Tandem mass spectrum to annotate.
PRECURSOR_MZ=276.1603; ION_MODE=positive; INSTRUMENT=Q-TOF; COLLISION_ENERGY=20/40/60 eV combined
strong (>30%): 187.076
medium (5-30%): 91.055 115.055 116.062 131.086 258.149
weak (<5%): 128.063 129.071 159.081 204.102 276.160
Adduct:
[M+H]+
Molecular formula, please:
C16H21NO3
Please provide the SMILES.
CCC(O)CNC(=O)c1oc2c(C)ccc(C)c2c1C
